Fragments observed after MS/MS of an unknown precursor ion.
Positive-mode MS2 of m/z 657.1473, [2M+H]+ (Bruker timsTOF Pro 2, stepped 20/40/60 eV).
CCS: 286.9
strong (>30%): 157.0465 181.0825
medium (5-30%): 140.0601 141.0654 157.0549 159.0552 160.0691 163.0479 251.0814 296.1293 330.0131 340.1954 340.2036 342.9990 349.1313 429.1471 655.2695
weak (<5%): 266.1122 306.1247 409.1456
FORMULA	C14H14F2N2O3S
SMILES	NS(=O)(=O)c1ccc(NCc2ccc(OC(F)F)cc2)cc1
